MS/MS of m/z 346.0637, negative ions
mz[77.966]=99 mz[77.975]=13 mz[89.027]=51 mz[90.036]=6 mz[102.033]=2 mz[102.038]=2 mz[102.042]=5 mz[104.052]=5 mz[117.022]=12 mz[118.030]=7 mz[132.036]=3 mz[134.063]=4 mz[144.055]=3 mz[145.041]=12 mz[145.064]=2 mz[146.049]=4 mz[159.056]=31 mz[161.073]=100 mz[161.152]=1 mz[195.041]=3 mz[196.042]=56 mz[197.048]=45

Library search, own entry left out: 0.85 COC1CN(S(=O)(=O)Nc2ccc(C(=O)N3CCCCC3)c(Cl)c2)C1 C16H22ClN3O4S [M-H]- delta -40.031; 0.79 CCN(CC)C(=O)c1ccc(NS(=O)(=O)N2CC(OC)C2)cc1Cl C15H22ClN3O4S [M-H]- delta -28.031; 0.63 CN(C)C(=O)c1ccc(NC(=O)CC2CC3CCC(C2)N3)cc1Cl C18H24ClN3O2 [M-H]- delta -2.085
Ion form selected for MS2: [M-H]-
Give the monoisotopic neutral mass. 347.0707
Molecular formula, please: C13H18ClN3O4S
The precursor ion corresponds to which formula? C13H17ClN3O4S-
What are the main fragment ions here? 197.048 C9H10ClN2O-; 161.073 C9H9N2O-; 159.056 C9H7N2O-; 145.041 C8H5N2O-; 118.030 C7H4NO-; 90.036 C6H4N-; 89.027 C6H3N-; 77.966 NO2S-
Enter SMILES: COC1CN(S(=O)(=O)Nc2ccc(C(=O)N(C)C)c(Cl)c2)C1
Common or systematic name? 2-chloro-4-{[(3-methoxyazetidin-1-yl)sulfonyl]amino}-N,N-dimethylbenzamide
MS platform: Bruker timsTOF Pro 2
Which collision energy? 60 eV
CCS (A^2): 181.6
